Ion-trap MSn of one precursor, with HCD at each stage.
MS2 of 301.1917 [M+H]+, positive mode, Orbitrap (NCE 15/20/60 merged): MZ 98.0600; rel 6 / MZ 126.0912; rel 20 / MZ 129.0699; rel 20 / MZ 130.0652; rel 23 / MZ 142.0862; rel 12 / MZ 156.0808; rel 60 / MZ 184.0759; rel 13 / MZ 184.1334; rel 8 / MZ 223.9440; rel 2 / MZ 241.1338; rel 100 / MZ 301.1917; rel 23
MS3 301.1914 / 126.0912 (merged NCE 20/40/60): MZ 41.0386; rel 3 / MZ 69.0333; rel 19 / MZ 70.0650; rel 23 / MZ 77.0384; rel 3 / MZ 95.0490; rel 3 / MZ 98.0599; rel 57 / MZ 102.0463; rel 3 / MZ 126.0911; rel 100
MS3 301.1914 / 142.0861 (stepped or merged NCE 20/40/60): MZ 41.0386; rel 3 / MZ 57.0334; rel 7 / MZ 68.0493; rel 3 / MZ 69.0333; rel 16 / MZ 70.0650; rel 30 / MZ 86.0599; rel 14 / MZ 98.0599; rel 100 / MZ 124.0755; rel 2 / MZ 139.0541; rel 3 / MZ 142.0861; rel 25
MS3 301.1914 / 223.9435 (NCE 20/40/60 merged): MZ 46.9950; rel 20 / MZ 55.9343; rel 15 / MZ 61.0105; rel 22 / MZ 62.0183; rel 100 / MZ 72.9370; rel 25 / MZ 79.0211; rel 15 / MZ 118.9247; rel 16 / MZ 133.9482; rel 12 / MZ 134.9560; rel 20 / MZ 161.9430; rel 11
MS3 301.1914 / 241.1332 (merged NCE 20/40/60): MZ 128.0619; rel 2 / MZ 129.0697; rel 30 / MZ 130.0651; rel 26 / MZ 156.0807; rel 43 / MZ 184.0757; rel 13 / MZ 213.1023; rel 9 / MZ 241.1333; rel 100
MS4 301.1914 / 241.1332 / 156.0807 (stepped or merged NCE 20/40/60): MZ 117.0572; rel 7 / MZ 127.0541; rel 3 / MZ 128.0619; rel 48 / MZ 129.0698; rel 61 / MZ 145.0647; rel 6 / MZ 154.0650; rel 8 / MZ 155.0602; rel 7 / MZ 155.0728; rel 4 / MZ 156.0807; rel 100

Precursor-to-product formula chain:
C18H25N2O2+, minus C11H13NO gives C7H12NO+
C18H25N2O2+, minus C11H13N gives C7H12NO2+
C18H25N2O2+, minus C3H8O gives C15H17N2O+, minus C4H7NO gives C11H10N+
Q: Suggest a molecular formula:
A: C18H24N2O2
Q: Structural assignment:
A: CC(C)OCCCN1C(=O)CCC1c1c[nH]c2ccccc12
